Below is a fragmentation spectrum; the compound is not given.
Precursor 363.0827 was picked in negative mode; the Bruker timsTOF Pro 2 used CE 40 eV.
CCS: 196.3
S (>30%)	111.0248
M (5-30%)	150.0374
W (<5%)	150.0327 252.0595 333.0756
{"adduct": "[M-H]-", "formula": "C17H17FN2O4S", "smiles": "Cc1nc(COc2ccc(F)cc2)sc1C(=O)N1CCC(C(=O)O)C1"}
